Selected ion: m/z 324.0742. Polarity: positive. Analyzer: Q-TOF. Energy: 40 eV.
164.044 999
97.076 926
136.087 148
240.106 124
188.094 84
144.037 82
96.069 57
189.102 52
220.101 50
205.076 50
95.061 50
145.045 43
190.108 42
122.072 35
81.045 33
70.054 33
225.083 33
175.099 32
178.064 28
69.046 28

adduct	[M+H]+
formula	C10H12F3N5O2S
rdbe	6
smiles	Cc1cnn(C)c1S(=O)(=O)Nc1cn(C)nc1C(F)(F)F
